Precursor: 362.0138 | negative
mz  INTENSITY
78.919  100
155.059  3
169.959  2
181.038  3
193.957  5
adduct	[M-H]-
neutral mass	363.0219
formula	C15H14BrN3O3
fragments	78.919 Br-
rdbe	10
smiles	Cc1c(C(=O)NC2(C(=O)O)CC2)cnn1-c1cccc(Br)c1
name	1-[1-(3-bromophenyl)-5-methyl-1H-pyrazole-4-amido]cyclopropane-1-carboxylic acid
instrument	Bruker timsTOF Pro 2
collision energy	60 eV
ccs	193.9
